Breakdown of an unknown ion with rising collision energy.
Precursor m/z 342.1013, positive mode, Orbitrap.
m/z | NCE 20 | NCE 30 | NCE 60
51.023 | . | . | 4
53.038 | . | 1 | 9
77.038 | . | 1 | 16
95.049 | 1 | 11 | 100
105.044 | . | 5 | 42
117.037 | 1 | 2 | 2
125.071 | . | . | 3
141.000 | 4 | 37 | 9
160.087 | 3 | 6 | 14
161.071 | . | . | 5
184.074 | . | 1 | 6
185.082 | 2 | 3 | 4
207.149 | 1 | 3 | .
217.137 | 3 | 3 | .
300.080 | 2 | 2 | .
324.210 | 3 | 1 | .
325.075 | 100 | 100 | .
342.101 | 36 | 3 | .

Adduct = [M+H]+
Fragments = 325.075 C16H13N4O2S+; 160.087 C9H10N3+; 141.000 C6H5O2S+; 77.038 C6H5+
Formula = C16H15N5O2S
Smiles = Cc1nc(NC(N)=NS(=O)(=O)c2ccccc2)nc2ccccc12
